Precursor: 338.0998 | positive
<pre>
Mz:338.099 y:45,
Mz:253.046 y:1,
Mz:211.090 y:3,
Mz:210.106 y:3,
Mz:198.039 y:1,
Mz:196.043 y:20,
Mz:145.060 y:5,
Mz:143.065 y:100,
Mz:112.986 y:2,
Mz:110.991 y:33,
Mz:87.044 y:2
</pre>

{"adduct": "[M+H]+", "neutral_mass": "337.0919", "formula": "C15H19N3O2S2", "smiles": "Cc1sc(NC(=O)CCCNC(=O)c2ccsc2)nc1CC", "name": "N-(4-ethyl-5-methyl-1,3-thiazol-2-yl)-4-[(thiophen-3-yl)formamido]butanamide", "instrument": "Bruker timsTOF Pro 2", "collision_energy": "20 eV", "ccs": "180.2"}
